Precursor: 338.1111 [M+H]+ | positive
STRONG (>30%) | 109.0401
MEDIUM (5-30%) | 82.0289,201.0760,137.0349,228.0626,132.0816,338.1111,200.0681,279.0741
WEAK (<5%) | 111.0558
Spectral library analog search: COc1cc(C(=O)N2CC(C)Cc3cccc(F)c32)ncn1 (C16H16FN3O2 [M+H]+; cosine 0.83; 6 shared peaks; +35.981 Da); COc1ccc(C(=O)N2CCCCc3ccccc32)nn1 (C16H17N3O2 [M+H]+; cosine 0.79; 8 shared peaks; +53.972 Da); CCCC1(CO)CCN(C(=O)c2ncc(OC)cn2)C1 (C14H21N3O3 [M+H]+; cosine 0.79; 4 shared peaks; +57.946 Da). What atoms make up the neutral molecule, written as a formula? C16H14F3N3O2. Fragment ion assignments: 228.0626 C11H9F3NO+, 201.0760 C10H10F3N+, 200.0681 C10H9F3N+, 137.0349 C6H5N2O2+, 109.0401 C5H5N2O+. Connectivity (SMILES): COc1cc(C(=O)N2CCC(C(F)(F)F)c3ccccc32)ncn1. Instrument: Bruker timsTOF Pro 2. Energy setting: 40 eV. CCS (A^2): 167.3.
